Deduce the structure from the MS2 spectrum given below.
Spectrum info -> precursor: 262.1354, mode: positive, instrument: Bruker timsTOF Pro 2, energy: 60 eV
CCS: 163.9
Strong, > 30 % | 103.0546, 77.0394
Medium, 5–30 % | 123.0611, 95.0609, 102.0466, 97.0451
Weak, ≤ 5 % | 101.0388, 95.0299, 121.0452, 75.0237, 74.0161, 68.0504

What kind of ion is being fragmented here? [M+H]+. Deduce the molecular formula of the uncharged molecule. C14H16FN3O. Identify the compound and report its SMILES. Cc1n[nH]c(C)c1NC(=O)C(C)c1ccccc1F. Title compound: N-(3,5-dimethyl-1H-pyrazol-4-yl)-2-(2-fluorophenyl)propanamide.
